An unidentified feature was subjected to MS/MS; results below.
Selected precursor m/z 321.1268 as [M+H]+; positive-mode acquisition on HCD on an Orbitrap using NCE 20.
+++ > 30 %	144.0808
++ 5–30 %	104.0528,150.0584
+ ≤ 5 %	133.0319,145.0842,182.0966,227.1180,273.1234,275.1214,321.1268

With [M+H]+ as the ion type, we get M = 321.1268 - 1.0073 = 320.1195.
Q: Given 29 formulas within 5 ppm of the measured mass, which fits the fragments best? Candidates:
C16H20N2O3S +0.2 ppm, 99%
C14H14F2N6O -0.6 ppm, 90%
C10H21N6O2PS +3.4 ppm, 93%
Fragment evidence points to C16H20N2O3S; deviation +0.2 ppm, 8 rings plus double bonds.
What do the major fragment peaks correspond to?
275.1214 C15H19N2OS+, loss of formic acid (or H2O + CO) (CH2O2)
273.1234 C15H17N2O3+, loss of methanethiol (CH4S)
227.1180 C14H15N2O+, loss of C2H6O2S
150.0584 C5H12NO2S+, loss of C11H9NO
144.0808 C10H10N+, loss of C6H11NO3S
104.0528 C4H10NS+, loss of C12H11NO3
Can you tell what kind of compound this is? Organic acids and derivatives > Carboxylic acids and derivatives
Here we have N-[(2-methyl-1H-indol-3-yl)acetyl]-L-methionine, C16H20N2O3S, whose SMILES is CSCCC(NC(=O)Cc1c(C)[nH]c2ccccc12)C(=O)O.
